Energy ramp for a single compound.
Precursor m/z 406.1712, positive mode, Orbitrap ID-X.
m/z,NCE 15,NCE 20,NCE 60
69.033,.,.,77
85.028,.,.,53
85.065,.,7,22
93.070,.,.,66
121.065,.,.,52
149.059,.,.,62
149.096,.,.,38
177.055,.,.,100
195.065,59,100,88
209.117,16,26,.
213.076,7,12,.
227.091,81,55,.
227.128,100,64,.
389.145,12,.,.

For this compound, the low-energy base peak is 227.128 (C12H19O4+) and the high-energy base peak is 177.055 (C10H9O3+).
1. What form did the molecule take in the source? [M+NH4]+
2. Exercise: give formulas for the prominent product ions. 389.145 C17H25O10+; 227.128 C12H19O4+; 227.091 C11H15O5+; 213.076 C10H13O5+; 209.117 C12H17O3+; 195.065 C10H11O4+; 177.055 C10H9O3+; 149.096 C10H13O+
3. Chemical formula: C17H24O10
4. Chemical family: Lipids and lipid-like molecules > Prenol lipids > Terpene glycosides
5. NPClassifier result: Terpenoids / Monoterpenoids
6. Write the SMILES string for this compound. COC(=O)C1=COC(OC2OC(CO)C(O)C(O)C2O)C2C(C)CC(=O)C12
7. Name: Verbenalin
8. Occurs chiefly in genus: Verbena
